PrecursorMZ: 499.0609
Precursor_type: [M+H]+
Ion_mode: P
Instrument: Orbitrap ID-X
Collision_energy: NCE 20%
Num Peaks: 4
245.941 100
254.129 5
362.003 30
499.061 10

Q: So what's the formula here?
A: C22H19IN4O2
Q: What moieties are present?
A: amide; lactam; aniline nitrogen; benzene ring; pyridine
Q: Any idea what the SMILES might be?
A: Cc1ccc(C2Nc3ccc(I)cc3C(=O)N2NC(=O)c2ccncc2)c(C)c1
